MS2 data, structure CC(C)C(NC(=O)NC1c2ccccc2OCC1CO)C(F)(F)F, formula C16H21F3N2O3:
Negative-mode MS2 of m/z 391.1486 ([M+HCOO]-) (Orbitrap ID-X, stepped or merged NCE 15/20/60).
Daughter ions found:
41.9981 23
93.0341 16
120.0450 17
148.0399 39
148.0762 16
204.0659 80
325.1366 22
345.1428 100
